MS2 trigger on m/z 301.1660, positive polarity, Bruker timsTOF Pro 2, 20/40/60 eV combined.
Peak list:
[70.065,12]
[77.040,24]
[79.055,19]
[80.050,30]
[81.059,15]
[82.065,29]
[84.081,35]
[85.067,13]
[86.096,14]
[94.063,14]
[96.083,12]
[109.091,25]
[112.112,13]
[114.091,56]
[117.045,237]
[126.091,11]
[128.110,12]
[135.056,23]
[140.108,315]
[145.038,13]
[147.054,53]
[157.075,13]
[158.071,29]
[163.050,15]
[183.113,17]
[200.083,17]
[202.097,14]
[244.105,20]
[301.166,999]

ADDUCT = [M+H]+
PRECURSOR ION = C16H21N4O2+
FRAGMENTS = 147.054 C8H7N2O+, 140.108 C8H14NO+, 117.045 C7H5N2+, 114.091 C6H12NO+, 84.081 C5H10N+
FORMULA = C16H20N4O2
RDBE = 9
SMILES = Cc1nc(C(=O)NCC2CN(C3CC3)CCO2)ccc1C#N
